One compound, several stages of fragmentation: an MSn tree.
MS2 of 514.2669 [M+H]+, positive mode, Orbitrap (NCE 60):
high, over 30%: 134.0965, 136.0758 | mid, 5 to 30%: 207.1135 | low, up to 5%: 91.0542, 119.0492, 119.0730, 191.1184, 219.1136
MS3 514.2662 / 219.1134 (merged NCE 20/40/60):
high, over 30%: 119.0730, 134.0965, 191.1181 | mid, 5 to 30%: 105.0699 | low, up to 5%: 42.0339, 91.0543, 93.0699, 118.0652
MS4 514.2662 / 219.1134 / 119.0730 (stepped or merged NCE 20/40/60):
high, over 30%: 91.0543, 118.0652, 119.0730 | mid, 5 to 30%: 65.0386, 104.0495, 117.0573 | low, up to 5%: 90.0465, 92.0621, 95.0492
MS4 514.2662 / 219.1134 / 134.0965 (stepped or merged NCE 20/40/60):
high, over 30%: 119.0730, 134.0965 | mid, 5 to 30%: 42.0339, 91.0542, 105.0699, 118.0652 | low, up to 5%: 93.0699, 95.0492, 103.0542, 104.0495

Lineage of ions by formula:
C26H36N5O6+, minus C14H21N3O4 gives C12H15N2O2+, minus C4H6NO2 gives C8H9N+
C26H36N5O6+, minus C14H21N3O4 gives C12H15N2O2+, minus C3H3NO2 gives C9H12N+
FORMULA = C26H35N5O6
SMILES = c1cc(O)ccc1CC(N)C(=O)NC(C)C(=O)NCC(=O)N(C)C(Cc1ccccc1)C(=O)NCCO
NAME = DAMGO
